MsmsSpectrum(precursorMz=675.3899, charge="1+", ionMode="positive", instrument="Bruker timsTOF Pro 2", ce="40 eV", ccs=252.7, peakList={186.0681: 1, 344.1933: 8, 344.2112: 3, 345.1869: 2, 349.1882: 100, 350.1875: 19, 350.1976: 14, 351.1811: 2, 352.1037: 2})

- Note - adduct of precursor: [2M+Na]+
- Monoisotopic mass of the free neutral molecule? 326.1994
- Deduce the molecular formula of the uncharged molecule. C20H26N2O2
- What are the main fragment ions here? 349.1882 C20H26N2NaO2+
